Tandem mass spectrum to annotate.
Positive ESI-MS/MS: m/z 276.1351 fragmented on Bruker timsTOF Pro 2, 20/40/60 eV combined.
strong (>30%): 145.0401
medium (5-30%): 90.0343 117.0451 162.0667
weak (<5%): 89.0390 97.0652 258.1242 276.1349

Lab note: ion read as [M+H]+, so M = 276.1351 - 1.0073 = 275.1278 Da.
Formula: C14H17N3O3, +3.0 ppm, RDBE 8 (one of 17 candidates at 10 ppm).
Top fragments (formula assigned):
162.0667 C8H8N3O+, loss of C6H10O2
145.0401 C8H5N2O+, loss of C6H13NO2
117.0451 C7H5N2+, loss of C7H13NO3
90.0343 C6H4N+, loss of C8H14N2O3
Fragment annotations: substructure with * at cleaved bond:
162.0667 *NC(=O)c1n[nH]c2ccccc12
145.0401 *C(=O)c1n[nH]c2ccccc12
117.0451 *c1n[nH]c2ccccc12
Annotation: O=C(NC1(CO)CCOCC1)c1n[nH]c2ccccc12, C14H17N3O3
